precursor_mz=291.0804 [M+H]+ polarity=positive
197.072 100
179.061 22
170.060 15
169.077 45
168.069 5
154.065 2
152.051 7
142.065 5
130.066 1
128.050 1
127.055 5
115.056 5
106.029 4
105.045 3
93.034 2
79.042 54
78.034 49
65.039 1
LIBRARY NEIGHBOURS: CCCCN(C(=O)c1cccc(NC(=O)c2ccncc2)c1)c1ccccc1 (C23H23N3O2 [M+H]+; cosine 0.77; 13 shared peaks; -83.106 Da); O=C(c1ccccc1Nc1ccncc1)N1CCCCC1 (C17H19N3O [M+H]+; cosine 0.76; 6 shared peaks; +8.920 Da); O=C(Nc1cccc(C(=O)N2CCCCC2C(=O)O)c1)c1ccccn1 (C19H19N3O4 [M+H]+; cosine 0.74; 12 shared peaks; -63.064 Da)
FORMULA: C14H14N2O3S
PRECURSOR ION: C14H15N2O3S+
SMILES: CCS(=O)(=O)c1ccccc1NC(=O)c1cccnc1
NAME: N-[2-(ethanesulfonyl)phenyl]pyridine-3-carboxamide
INSTRUMENT: Bruker timsTOF Pro 2
COLLISION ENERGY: 60 eV
CCS: 169.1
